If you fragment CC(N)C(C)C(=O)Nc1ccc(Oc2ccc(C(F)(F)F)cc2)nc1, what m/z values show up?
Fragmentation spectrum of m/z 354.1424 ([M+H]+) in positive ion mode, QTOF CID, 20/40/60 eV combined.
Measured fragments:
- big peaks, >30%: 311.101 [C15H14F3N2O2+],255.075 [C12H10F3N2O+],354.143 [C17H19F3N3O2+]
- mid-size peaks, 5-30%: 281.054 [C13H8F3N2O2+],93.045 [C5H5N2+],105.058,293.090 [C15H12F3N2O+],266.079,119.024 [C6H3N2O+],240.063 [C12H9F3NO+]
- small peaks, <5%: 133.053 [C8H7NO+],149.071 [C8H9N2O+]
